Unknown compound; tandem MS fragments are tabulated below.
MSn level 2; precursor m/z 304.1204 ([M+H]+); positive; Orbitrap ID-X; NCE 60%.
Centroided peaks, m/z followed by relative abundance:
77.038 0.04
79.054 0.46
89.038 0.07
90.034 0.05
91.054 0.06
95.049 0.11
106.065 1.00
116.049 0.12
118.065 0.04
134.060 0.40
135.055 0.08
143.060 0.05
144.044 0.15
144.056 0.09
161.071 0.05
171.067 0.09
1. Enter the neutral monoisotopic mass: 303.1120
2. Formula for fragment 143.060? C9H7N2+
3. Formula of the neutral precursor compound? C17H13N5O
4. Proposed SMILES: Cc1ccc2ncnc(Oc3ccc(-n4cncn4)cc3)c2c1
